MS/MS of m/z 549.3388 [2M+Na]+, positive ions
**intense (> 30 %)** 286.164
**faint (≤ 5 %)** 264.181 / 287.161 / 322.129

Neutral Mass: 263.1746
Formula: C13H21N5O
Fragments: 286.164 C13H21N5NaO+
Instrument: Bruker timsTOF Pro 2
Collision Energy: 20 eV
Ccs: 231.5
